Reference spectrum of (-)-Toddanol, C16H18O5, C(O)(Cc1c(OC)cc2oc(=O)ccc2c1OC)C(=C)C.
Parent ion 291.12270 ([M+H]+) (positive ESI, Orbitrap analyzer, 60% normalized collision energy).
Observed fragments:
91.05399 / 7%
105.06960 / 7%
117.06964 / 10%
121.06438 / 7%
131.04874 / 13%
133.06438 / 7%
135.08014 / 9%
145.06461 / 11%
147.04369 / 8%
149.05930 / 7%
161.05948 / 14%
174.06747 / 15%
175.03882 / 12%
175.07546 / 6%
177.05431 / 16%
189.05437 / 15%
190.06209 / 11%
191.06996 / 59%
205.04930 / 100%
219.06502 / 91%
